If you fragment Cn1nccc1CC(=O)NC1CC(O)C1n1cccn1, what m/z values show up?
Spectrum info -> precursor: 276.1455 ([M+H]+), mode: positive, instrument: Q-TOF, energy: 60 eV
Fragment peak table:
> 30 % | 95.0607 [C5H7N2+]
5–30 % | 68.0494 [C4H6N+]	69.0448 [C3H5N2+]	123.0555 [C6H7N2O+]
≤ 5 % | 69.0334 [C4H5O+]	81.0442 [C4H5N2+]	108.0319
